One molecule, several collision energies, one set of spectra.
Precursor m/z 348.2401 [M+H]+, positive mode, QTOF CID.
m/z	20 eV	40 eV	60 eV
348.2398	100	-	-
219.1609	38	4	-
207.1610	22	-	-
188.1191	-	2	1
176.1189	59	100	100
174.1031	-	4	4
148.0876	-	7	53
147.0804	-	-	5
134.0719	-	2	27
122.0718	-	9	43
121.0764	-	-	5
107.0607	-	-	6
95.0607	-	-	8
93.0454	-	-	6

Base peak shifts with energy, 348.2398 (C18H30N5O2+) first, then 176.1189 (C10H14N3+) at the top of the ramp.
- Which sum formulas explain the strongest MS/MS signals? 219.1609 C12H19N4+; 207.1610 C11H19N4+; 176.1189 C10H14N3+; 148.0876 C8H10N3+; 134.0719 C7H8N3+; 122.0718 C6H8N3+
- Best-fit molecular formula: C18H29N5O2
- Suggested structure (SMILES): Cc1ccc(N2CCCC(N(C)CCC(=O)N3CCOCC3)C2)nn1
